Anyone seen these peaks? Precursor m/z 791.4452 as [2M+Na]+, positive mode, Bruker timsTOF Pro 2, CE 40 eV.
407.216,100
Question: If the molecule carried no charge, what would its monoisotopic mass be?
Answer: 384.2274
Question: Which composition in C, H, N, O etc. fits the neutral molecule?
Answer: C20H28N6O2
